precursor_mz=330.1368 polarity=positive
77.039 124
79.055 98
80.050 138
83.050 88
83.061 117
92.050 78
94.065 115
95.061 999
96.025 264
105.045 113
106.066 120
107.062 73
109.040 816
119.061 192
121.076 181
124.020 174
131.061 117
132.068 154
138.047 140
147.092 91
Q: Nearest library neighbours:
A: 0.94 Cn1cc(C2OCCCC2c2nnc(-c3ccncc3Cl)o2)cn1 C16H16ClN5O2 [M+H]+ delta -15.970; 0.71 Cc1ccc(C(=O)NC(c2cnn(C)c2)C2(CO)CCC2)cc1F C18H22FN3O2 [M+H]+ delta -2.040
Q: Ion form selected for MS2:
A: [M+H]+
Q: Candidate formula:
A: C16H16FN5O2
Q: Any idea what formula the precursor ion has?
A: C16H17FN5O2+
Q: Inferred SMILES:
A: c1c(C2OCCCC2c2nnc(-c3ccncc3F)o2)cnn1C
Q: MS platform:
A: Bruker timsTOF Pro 2
Q: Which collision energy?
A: 60 eV
Q: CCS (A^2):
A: 182.8
